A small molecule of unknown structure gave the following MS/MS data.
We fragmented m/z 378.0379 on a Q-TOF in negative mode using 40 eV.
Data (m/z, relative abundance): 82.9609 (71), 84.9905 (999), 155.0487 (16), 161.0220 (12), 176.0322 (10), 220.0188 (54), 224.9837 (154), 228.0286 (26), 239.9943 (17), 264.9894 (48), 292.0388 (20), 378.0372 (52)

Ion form [M-H]-; neutral M computed as 378.0379 + 1.0073 = 379.0452.
Mass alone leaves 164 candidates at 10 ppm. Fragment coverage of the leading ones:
C13H12F3N3O5S +0.5 ppm, 100%
C14H16F2NO5PS -0.8 ppm, 99%
C11H14F5N3O2S2 +1.1 ppm, 96%
C9H17ClF2N5O3PS +1.4 ppm, 96%
Formula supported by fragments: C13H12F3N3O5S, +0.5 ppm, RDBE 8.
Key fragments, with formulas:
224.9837 C7H4F3O3S-, loss of C6H7N3O2
84.9905 CF3O-, loss of C12H11N3O4S
Structural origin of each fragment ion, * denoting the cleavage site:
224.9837 *S(=O)(=O)c1ccccc1OC(F)(F)F
84.9905 *OC(F)(F)F
The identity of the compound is CCOC(=O)c1cc(NS(=O)(=O)c2ccccc2OC(F)(F)F)[nH]n1, formula C13H12F3N3O5S.
